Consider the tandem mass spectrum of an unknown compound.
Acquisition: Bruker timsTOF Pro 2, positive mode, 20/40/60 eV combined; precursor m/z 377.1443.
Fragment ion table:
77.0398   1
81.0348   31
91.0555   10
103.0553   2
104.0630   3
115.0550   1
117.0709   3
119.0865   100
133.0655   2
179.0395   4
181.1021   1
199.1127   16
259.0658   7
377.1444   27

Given [M+H]+, one obtains M = 377.1443 - 1.0073 = 376.1370 Da.
Formula: C21H20N4OS, +3.3 ppm, RDBE 14 (one of 114 candidates at 10 ppm).
Diagnostic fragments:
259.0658 C12H11N4OS+, loss of C9H10
179.0395 C7H7N4S+, loss of C14H14O
119.0865 C9H11+, loss of C12H10N4OS
91.0555 C7H7+, loss of C14H14N4OS; benzyl/tropylium
81.0348 C5H5O+, loss of C16H16N4S
Confirmed: Cc1ccc(CSc2nnc(-c3ccccn3)n2Cc2ccco2)cc1C (C21H20N4OS).
